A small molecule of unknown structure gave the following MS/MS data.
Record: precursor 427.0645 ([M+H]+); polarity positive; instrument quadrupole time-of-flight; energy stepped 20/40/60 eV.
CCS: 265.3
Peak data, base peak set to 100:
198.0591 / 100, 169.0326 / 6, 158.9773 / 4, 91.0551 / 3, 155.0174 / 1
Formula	C19H20Cl2N2O3S
Groups	sulfone, urea, benzene ring, aryl chloride
Smiles	CC(Cc1c(Cl)cccc1Cl)NC(=O)N1CCS(=O)(=O)c2ccccc2C1
